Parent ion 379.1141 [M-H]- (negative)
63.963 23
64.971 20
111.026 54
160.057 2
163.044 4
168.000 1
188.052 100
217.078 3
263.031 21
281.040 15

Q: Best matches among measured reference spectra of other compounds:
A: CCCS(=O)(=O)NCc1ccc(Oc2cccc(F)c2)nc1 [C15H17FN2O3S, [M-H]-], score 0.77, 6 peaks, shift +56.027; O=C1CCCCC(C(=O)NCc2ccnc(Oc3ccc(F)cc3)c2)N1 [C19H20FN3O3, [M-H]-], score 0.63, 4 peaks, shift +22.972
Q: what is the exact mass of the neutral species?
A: 380.1206
Q: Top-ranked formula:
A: C18H21FN2O4S
Q: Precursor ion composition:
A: C18H20FN2O4S-
Q: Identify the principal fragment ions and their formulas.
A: 188.052 C11H7FNO-; 111.026 C6H4FO-; 63.963 O2S-
Q: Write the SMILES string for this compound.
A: O=S(=O)(CCC1CCCO1)NCc1ccc(Oc2cccc(F)c2)nc1
Q: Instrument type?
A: Bruker timsTOF Pro 2
Q: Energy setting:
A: 40 eV
Q: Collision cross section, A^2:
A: 198.5
